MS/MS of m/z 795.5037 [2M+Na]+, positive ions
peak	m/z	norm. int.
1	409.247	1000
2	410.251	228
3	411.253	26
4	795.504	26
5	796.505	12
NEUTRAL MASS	386.2569
FORMULA	C23H34N2O3
INSTRUMENT	Bruker timsTOF Pro 2
COLLISION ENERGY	20/40/60 eV combined
CCS	281.9
